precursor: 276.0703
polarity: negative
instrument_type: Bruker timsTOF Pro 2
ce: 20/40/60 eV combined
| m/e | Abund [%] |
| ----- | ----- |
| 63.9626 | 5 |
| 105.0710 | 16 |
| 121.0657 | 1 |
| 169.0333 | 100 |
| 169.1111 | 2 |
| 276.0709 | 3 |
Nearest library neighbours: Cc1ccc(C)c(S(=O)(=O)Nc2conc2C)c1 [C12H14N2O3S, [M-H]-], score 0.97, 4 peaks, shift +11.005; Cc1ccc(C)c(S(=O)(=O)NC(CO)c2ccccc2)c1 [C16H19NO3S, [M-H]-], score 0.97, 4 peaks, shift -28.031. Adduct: [M-H]-. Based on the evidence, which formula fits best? C14H15NO3S. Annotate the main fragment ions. 169.0333 C8H9O2S-, 105.0710 C8H9-, 63.9626 O2S-. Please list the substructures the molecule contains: phenol; aniline nitrogen; sulfonamide; benzene ring. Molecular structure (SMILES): Cc1ccc(S(=O)(=O)Nc2ccccc2O)c(C)c1. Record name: N-(2-hydroxyphenyl)-2,4-dimethylbenzene-1-sulfonamide.
